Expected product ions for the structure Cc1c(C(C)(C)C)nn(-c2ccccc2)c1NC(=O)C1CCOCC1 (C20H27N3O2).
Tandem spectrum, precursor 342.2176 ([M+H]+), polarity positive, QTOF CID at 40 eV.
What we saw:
ABUNDANT (> 30 %)	230.166 [C14H20N3+],174.103 [C10H12N3+]
LESS ABUNDANT (5–30 %)	342.219 [C20H28N3O2+],175.102,286.156 [C16H20N3O2+]
LOW ABUNDANCE (≤ 5 %)	130.066,147.092,215.142
